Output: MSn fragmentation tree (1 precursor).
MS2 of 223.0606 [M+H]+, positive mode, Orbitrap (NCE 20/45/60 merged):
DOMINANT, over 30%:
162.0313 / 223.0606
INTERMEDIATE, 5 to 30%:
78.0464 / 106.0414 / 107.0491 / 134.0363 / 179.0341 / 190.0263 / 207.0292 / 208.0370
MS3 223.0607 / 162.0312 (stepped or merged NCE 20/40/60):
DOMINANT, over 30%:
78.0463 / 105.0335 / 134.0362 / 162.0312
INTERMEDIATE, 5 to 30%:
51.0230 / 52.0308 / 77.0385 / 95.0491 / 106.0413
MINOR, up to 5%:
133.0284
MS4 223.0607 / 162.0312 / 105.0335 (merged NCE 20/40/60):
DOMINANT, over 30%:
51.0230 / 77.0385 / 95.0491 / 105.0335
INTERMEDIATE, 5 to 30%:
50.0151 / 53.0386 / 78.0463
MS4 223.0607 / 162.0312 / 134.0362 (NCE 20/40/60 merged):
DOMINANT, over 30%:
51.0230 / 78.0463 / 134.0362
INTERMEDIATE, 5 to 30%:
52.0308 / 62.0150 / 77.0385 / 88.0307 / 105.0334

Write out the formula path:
C11H11O5+, minus C2H5O2 gives C9H6O3+, minus CO gives C8H6O2+
Q: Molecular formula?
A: C11H10O5
Q: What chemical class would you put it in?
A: Coumarins and derivatives / Hydroxycoumarins
Q: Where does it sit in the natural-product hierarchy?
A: Shikimates and Phenylpropanoids > Coumarins > Simple coumarins
Q: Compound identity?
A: Isofraxidin
Q: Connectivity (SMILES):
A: COc1cc2ccc(=O)oc2c(OC)c1O
